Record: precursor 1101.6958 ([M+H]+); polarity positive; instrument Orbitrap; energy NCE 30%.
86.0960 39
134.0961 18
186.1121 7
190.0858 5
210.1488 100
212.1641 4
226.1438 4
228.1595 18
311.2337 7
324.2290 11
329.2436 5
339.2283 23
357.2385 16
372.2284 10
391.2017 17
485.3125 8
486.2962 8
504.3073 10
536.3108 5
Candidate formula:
C60H92N8O11
Note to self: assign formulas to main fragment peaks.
86.0960 C5H12N+
Which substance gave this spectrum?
Aureobasidin A
2D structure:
CCC(C)C1NC(=O)C2CCCN2C(=O)C(Cc2ccccc2)N(C)C(=O)C(Cc2ccccc2)NC(=O)C(C(C)C)N(C)C(=O)C(C(C)CC)OC(=O)C(C(C)(C)O)N(C)C(=O)C(CC(C)C)NC(=O)C(C(C)C)N(C)C1=O
